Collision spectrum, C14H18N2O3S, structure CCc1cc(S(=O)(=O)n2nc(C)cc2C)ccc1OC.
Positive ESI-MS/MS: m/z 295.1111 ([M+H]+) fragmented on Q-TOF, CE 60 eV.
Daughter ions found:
- > 30 %: 77.040 [C6H5+], 79.055 [C6H7+], 91.055 [C7H7+], 103.055 [C8H7+]
- 5–30 %: 105.035 [C7H5O+], 105.071 [C8H9+], 119.050 [C8H7O+], 120.058 [C8H8O+]
- ≤ 5 %: 102.047 [C8H6+], 108.058 [C7H8O+], 115.055 [C9H7+], 151.076
Collision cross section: 166.2
